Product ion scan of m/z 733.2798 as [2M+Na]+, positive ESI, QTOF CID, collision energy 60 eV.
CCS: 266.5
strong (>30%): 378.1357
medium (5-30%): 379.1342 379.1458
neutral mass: 355.1463
formula: C17H23ClFN3O2
precursor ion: C34H46Cl2F2N6NaO4+
